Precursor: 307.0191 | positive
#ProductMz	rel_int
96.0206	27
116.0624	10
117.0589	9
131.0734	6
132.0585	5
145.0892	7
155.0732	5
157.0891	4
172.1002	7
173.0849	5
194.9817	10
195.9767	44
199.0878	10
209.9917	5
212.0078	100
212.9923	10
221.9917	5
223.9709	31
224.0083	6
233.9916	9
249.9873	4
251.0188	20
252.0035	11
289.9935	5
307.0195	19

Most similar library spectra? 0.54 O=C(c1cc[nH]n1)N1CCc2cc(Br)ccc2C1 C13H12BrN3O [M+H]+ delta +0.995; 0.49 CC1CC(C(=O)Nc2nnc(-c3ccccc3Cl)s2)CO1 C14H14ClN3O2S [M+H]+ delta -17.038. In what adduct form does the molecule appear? [M+H]+. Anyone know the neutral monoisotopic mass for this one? 306.0116. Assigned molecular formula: C12H11BrN4O. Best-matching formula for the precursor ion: C12H12BrN4O+. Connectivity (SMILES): O=C(NC1(c2cccc(Br)c2)CC1)c1c[nH]nn1. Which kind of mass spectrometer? Bruker timsTOF Pro 2. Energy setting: 20 eV. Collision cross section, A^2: 163.2.
